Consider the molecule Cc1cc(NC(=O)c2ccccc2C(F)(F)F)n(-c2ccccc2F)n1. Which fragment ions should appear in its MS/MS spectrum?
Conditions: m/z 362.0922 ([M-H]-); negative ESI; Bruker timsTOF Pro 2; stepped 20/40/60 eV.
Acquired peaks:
143.0615 [25]
145.0273 [43]
155.0494 [18]
168.0568 [2]
170.0728 [100]
342.0853 [3]
362.0920 [57]
Collision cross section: 179.5
